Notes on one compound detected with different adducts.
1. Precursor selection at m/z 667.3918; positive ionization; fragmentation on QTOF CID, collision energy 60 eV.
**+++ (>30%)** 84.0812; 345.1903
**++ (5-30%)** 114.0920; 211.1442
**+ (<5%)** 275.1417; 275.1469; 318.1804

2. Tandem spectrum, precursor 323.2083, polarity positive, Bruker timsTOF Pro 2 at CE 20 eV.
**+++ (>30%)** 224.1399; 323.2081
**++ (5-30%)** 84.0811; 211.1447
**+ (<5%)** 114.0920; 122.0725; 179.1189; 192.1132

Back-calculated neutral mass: 322.2013 from 667.3918 as [2M+Na]+, 322.2010 from 323.2083 as [M+H]+.
formula: C16H26N4O3
fragments: from the [2M+Na]+ precursor, 345.1903 C16H26N4NaO3+, 211.1442 C11H19N2O2+, 114.0920 C6H12NO+, 84.0812 C5H10N+
smiles: CCCc1nc(CN2CC(OC)CC2C(=O)N2CCCC2)no1
